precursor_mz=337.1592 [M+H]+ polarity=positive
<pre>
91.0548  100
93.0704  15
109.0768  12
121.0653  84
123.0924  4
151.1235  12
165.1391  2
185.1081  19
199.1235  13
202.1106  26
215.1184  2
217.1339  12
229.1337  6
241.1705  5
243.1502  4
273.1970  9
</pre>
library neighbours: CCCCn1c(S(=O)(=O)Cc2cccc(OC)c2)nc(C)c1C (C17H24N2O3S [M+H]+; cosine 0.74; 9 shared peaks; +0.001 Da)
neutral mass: 336.1508
formula: C17H24N2O3S
diagnostic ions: 91.0548 = benzyl/tropylium
smiles: CCCCn1c(S(=O)(=O)Cc2ccccc2OC)nc(C)c1C
instrument: Bruker timsTOF Pro 2
collision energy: 40 eV
ccs: 171.8
